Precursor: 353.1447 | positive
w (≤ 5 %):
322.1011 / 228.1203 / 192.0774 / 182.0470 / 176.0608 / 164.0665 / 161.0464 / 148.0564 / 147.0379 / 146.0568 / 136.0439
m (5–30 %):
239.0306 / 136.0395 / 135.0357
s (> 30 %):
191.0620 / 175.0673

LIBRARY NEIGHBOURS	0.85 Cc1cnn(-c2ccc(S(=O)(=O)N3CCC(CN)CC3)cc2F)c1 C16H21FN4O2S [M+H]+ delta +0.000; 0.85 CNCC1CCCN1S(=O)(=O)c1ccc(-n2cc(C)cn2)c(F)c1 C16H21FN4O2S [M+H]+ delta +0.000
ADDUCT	[M+H]+
NEUTRAL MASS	352.1369
CANDIDATE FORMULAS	C16H21FN4O2S (+1.4 ppm), C20H23ClF2O (-8.9 ppm), C12H25Cl2F3N4 (-9.7 ppm); 79 CHNOPSFCl formulas within 10 ppm
FORMULA	C16H21FN4O2S
PRECURSOR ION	C16H22FN4O2S+
FRAGMENTS	175.0673 C10H8FN2+
SMILES	CNC1CCN(S(=O)(=O)c2ccc(-n3cc(C)cn3)c(F)c2)CC1
INSTRUMENT	Bruker timsTOF Pro 2
COLLISION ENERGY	40 eV
CCS	184.4
